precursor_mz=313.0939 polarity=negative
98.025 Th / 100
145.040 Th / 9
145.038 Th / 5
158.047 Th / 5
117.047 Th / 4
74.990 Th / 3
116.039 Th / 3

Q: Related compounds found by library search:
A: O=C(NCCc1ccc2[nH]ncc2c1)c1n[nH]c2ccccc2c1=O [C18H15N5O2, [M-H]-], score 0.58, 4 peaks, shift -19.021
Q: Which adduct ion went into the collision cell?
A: [M-H]-
Q: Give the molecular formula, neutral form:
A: C15H14N4O4
Q: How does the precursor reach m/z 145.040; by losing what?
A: C7H8N2O3
Q: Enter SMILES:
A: O=C(NCCN1C(=O)CCC1=O)c1nc2ccccc2c(=O)[nH]1
Q: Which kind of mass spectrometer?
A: Bruker timsTOF Pro 2
Q: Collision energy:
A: 60 eV
Q: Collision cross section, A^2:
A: 168.3
